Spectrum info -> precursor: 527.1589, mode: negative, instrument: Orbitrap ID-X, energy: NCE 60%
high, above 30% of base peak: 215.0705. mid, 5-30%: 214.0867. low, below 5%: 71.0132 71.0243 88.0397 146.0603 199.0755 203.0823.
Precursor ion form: [M+Cl]-
Elemental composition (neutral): C27H28N2O7
Formula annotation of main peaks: 215.0705 C13H11O3-, 214.0867 C13H12NO2-
Please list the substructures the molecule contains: carboxylic acid; amide; benzene ring
What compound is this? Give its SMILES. Cc1cc(OCC(=O)NC(Cc2ccccc2)C(=O)NCCC(=O)O)c2c3c(c(=O)oc2c1)CCC3
So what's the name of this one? EiM07-17368
